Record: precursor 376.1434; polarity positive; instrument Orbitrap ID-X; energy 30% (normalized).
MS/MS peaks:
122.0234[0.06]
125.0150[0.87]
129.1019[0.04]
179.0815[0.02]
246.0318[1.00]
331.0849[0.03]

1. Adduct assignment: [M+H]+
2. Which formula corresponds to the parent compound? C19H22ClN3O3
3. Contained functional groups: amide; benzene ring; pyridine; aryl chloride
4. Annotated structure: CCN(CC(=O)N(C)C)C(=O)c1ccc(=O)n(Cc2ccccc2Cl)c1
